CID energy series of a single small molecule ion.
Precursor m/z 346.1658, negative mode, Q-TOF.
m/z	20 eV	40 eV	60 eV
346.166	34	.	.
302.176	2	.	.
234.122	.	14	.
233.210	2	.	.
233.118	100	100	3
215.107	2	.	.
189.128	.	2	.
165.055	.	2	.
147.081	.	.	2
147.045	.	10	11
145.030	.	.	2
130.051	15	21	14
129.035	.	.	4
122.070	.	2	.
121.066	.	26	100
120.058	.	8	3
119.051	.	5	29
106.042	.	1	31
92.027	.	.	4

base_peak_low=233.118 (C14H17O3-); base_peak_high=121.066 (C8H9O-)
How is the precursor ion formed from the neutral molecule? [M-H]-. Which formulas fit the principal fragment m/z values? 233.118 C14H17O3-; 147.045 C9H7O2-; 130.051 C5H8NO3-; 121.066 C8H9O-; 119.051 C8H7O-; 106.042 C7H6O-. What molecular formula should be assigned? C19H25NO5. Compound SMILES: O=C(O)C1COCCN1C(=O)CCc1cccc(OC2CCCC2)c1.
